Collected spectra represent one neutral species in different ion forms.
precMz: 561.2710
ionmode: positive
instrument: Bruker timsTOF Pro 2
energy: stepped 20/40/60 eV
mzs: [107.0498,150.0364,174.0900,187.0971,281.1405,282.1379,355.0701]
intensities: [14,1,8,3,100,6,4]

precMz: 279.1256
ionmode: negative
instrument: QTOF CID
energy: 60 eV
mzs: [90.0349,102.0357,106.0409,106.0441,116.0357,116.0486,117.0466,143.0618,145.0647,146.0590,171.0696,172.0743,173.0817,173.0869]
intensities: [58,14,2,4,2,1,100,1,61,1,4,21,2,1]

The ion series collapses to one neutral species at 280.1319 from 561.2710 as [2M+H]+, 280.1329 from 279.1256 as [M-H]-.
formula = C16H16N4O
fragments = from the [M-H]- precursor, 171.0696 C9H7N4-, 106.0441 C7H6O-, 102.0357 C7H4N-, 90.0349 C6H4N-
smiles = Cc1nc(-c2cccc(NCc3cccc(O)c3)c2)n[nH]1
name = 3-({[3-(5-methyl-1H-1,2,4-triazol-3-yl)phenyl]amino}methyl)phenol
